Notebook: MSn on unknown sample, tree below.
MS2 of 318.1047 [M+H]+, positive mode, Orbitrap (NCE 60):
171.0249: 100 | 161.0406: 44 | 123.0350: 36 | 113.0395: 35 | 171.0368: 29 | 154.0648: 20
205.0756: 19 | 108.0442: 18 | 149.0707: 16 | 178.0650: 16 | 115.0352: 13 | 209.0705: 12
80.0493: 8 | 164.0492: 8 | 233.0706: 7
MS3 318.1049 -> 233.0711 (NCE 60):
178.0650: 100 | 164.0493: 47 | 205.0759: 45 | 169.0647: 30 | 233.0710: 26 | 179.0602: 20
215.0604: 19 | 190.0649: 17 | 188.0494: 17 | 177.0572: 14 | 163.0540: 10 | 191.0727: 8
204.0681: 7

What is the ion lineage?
C16H14F2N3O2+ -(CH5F2NO)-> C15H9N2O+
formula	C16H13F2N3O2
smiles	Cc1[nH]nc2cc(NC(=O)c3cccc(OC(F)F)c3)ccc12
